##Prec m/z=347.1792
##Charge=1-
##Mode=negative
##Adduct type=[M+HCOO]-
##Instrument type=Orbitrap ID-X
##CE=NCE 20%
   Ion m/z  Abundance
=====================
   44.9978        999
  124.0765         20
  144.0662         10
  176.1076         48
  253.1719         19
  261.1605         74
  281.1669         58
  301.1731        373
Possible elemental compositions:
C8H24F2N8S (-0.9 ppm), C17H28ClFO (-0.9 ppm), C15H24F2N2O2 (+1.4 ppm), C12H25F3N2O3 (-2.4 ppm), C10H25ClF2N6 (+4.2 ppm); 9 CHNOPSFCl formulas within 5 ppm
Write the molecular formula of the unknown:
C15H24F2N2O2
What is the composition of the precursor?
C16H25F2N2O4-
Annotated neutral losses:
CH2O2 (formic acid from the adduct) to 301.1731
What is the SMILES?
CC(C)NC(=O)C1CCCC(NC(=O)C2C(C)C2(F)F)C1
